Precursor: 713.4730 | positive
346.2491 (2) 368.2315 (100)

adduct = [2M+Na]+
formula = C20H31N3O2
fragments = 368.2315 C20H31N3NaO2+
instrument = Bruker timsTOF Pro 2
collision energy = 40 eV
ccs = 276.8
